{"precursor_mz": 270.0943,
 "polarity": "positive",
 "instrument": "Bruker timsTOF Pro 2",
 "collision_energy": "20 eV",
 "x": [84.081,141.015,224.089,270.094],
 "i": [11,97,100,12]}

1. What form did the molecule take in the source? [M+H]+
2. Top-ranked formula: C13H13F2NO3
3. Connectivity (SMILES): CC1(C(=O)O)CCCN1C(=O)c1ccc(F)cc1F
